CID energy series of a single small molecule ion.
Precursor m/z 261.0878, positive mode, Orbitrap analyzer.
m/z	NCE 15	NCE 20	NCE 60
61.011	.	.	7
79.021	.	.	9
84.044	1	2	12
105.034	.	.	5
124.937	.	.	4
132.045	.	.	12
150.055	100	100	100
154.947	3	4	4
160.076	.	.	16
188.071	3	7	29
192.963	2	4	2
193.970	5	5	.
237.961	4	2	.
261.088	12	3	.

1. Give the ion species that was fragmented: [M+H]+
2. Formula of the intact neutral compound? C13H12N2O4
3. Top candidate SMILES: O=C1CCC(N2Cc3cc(O)ccc3C2=O)C(=O)N1
